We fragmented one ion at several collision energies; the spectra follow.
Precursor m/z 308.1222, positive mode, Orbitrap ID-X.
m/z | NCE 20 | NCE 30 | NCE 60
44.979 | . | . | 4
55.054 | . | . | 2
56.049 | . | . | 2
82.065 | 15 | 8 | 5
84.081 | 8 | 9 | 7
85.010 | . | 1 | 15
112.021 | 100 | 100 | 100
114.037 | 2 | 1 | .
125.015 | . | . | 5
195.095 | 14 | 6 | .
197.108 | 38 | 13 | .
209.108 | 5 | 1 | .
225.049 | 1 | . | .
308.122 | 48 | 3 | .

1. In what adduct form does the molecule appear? [M+H]+
2. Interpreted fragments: 197.108 C10H14FN2O+; 195.095 C10H15N2S+; 112.021 C5H6NS+; 82.065 C5H8N+
3. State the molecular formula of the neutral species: C15H18FN3OS
4. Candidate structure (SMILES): Cc1ncsc1CN1CCC(COc2ccc(F)cn2)C1
